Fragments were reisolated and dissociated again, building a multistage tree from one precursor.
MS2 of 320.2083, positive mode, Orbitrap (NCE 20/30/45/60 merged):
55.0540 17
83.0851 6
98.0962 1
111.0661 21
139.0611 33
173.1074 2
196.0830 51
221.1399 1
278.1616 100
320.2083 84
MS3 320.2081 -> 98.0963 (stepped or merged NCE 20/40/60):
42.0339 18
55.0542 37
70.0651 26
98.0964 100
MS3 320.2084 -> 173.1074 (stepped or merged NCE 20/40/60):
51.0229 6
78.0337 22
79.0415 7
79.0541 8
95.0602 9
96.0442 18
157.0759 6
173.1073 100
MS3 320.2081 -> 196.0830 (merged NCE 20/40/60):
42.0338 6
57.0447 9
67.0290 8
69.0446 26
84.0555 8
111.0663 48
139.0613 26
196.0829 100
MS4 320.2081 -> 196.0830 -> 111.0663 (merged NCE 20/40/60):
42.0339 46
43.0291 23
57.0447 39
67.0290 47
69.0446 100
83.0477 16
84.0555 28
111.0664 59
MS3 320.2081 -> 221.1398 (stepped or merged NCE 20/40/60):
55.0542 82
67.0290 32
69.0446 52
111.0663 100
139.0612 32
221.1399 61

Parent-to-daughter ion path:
C16H26N5O2+ -(C10H14N4O2)-> C6H12N+
C16H26N5O2+ -(C9H16)-> C7H10N5O2+
- Precursor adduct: [M+H]+
- From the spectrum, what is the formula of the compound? C16H25N5O2
- Structure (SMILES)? C(C)(C)n1c(NC2CCCCC2)nc2c1c(=O)n(C)c(=O)n2C
- Compound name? 8-(cyclohexylamino)-7-isopropyl-1,3-dimethyl-3,7-dihydro-1H-purine-2,6-dione
